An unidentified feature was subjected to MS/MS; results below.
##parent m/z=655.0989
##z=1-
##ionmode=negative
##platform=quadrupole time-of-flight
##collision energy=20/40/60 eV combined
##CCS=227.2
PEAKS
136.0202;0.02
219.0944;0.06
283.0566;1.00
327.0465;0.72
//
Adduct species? [2M-H]-
Molecular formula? C13H13FN2O5S
Q: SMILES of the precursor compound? N#Cc1ccc(S(=O)(=O)N2CCOCC2CC(=O)O)cc1F
